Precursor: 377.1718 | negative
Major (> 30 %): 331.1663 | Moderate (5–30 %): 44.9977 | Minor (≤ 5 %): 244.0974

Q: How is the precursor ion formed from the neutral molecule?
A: [M+HCOO]-
Q: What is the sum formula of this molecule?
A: C18H24N2O4
Q: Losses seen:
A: CH2O2 (formic acid from the adduct) to 331.1663
Q: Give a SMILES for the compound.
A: C(=O)(Cc1cccc(O)c1)N1CCC(C(=O)N2CCOCC2)CC1
Q: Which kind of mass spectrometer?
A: Orbitrap ID-X
Q: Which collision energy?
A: NCE 20%
